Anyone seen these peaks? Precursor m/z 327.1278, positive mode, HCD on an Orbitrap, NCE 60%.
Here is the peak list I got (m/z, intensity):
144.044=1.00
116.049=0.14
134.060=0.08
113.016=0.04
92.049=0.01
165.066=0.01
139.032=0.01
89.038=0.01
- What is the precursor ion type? [M+H]+
- Which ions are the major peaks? 144.044 C9H6NO+; 116.049 C8H6N+; 113.016 C4H5N2S+
- Peak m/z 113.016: C4H5N2S+
- What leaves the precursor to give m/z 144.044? C8H13N3S
- Candidate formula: C17H18N4OS
- Sum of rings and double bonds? 11
- In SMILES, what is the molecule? O=C(NC1CCN(c2nccs2)CC1)c1ccc2cc[nH]c2c1
